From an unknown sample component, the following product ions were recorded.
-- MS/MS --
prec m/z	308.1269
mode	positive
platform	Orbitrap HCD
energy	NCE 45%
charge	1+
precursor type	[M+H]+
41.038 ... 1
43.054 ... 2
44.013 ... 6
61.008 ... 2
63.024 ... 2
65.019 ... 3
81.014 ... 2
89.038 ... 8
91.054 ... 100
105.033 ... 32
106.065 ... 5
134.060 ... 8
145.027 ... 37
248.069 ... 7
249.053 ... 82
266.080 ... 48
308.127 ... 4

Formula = C14H17F4NO2
Groups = amide, benzene ring
Name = N-isopropyl-4-[(2,2,3,3-tetrafluoropropoxy)methyl]benzamide
Smiles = CC(C)NC(=O)c1ccc(COCC(F)(F)C(F)F)cc1
